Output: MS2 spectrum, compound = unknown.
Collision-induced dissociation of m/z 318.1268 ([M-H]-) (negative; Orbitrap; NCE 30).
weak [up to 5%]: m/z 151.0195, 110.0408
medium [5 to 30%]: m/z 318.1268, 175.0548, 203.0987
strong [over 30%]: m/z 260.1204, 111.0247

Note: [M-H]- assumed; M = 318.1268 + 1.0073 = 319.1341 Da.
5 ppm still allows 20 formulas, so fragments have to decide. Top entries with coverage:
C9H24ClFN5O2P +0.2 ppm, 66%
C13H19F2N3O4 -0.9 ppm, 92%
C17H22NO3P +1.1 ppm, 96%
C16H18FN3O3 +2.7 ppm, 97%
C8H22FN5O5S +4.7 ppm, 69%
Equally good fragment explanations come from C16H18FN3O3 and C17H22NO3P. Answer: C16H18FN3O3, with +2.7 ppm error and RDBE 9.
Assigned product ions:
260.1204 C14H15FN3O-, loss of C2H2O2
111.0247 C6H4FO-, loss of C10H13N3O2
These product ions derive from O=C(COc1ccc(F)cc1)Nc1cnn(C2CCOCC2)c1, molecular formula C16H18FN3O3.
